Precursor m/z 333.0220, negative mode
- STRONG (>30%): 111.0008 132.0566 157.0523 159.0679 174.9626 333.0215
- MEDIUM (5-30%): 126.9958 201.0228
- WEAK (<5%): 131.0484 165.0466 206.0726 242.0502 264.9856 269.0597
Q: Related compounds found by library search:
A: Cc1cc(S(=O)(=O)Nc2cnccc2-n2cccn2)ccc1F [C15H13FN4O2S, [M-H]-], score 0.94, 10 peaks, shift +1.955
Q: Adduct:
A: [M-H]-
Q: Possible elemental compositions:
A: C14H11ClN4O2S (+0.5 ppm), C9H14ClF3N4S2 (-2.3 ppm), C18H8FN2O2P (-4.4 ppm), C11H14F4O3S2 (-8.3 ppm), C17H7FN4OS (-9.5 ppm); 119 CHNOPSFCl formulas within 10 ppm
Q: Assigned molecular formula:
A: C14H11ClN4O2S
Q: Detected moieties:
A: sulfonamide; benzene ring; pyridine; pyrazole; aryl chloride
Q: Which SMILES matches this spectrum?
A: Clc1cccc(S(=O)(=O)Nc2cnccc2-n2cccn2)c1
Q: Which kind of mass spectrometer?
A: Bruker timsTOF Pro 2
Q: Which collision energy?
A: 40 eV
Q: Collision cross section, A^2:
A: 168.7
